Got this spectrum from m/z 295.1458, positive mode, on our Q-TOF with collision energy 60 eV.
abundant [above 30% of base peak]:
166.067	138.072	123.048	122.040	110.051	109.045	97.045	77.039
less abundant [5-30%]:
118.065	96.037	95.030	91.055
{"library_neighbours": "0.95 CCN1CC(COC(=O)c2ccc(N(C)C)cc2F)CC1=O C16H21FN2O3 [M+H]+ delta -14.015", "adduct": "[M+H]+", "neutral_mass": "294.1380", "formula": "C15H19FN2O3", "fragments": "166.067 C9H9FNO+; 138.072 C8H9FN+; 123.048 C7H6FN+; 122.040 C7H5FN+; 109.045 C7H6F+; 97.045 C6H6F+; 95.030 C6H4F+; 77.039 C6H5+", "diagnostic_ions": "109.045 = fluorobenzyl; 77.039 = phenyl", "groups": "carboxylic acid; amide; aniline nitrogen; benzene ring; pyrrolidine; aryl fluoride", "name": "rac-(3R,4R)-1-[4-(dimethylamino)-2-fluorobenzoyl]-4-methylpyrrolidine-3-carboxylic acid", "smiles": "CC1CN(C(=O)c2ccc(N(C)C)cc2F)CC1C(=O)O"}
